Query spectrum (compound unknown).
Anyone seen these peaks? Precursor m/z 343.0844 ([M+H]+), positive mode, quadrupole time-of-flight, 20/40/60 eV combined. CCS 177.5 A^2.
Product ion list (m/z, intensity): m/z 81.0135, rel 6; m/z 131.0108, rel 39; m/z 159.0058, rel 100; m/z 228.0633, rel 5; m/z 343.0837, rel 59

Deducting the [M+H]+ adduct from the precursor gives 343.0844 - 1.0073 = 342.0771 Da.
formula_candidates=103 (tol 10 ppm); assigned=C14H13F3N4OS; error=+2.7 ppm; rdbe=9
Subformula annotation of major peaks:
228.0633 C11H9F3NO+, loss of C3H5N3S
159.0058 C7H2F3O+, loss of C7H12N4S
131.0108 C6H2F3+, loss of C8H12N4OS
The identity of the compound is Cc1nsc(N2CCN(C(=O)c3cc(F)c(F)c(F)c3)CC2)n1, formula C14H13F3N4OS.
